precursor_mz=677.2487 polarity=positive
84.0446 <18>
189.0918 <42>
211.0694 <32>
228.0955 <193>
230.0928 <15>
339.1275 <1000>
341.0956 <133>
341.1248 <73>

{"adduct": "[2M+H]+", "neutral_mass": "338.1197", "formula": "C17H20ClFN2O2", "fragments": "228.0955 C12H16ClFN+", "groups": "amide, lactam, benzene ring, aryl fluoride, aryl chloride", "smiles": "O=C1CCC(C(=O)NCC2(c3cccc(Cl)c3F)CCCC2)N1", "instrument": "Bruker timsTOF Pro 2", "collision_energy": "40 eV", "ccs": "243.4"}
